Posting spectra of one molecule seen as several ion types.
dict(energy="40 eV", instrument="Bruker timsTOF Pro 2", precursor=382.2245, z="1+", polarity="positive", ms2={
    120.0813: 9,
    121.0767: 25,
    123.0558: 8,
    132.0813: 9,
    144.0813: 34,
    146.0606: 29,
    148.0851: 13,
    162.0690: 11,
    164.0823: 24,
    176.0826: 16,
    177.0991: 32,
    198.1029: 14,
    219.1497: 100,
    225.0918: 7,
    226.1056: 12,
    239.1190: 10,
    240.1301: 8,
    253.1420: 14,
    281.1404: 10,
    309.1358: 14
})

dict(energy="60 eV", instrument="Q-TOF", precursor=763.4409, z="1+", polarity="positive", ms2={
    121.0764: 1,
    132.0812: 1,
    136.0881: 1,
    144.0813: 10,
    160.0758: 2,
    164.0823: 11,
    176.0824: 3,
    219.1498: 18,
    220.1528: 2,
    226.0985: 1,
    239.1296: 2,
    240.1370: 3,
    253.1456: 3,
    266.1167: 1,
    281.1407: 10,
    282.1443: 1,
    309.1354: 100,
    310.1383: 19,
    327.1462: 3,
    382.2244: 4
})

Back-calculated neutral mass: 381.2172 from 382.2245 as [M+H]+, 381.2168 from 763.4409 as [2M+H]+.
Identify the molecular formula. C21H27N5O2. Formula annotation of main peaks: from the [2M+H]+ precursor, 309.1354 C17H17N4O2+; 281.1407 C16H17N4O+; 219.1498 C13H19N2O+; 164.0823 C8H10N3O+; 144.0813 C10H10N+. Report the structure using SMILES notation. Cc1ccc(NCc2cc(-c3cnn(C)c3C)no2)cc1C(=O)N(C)C(C)C.
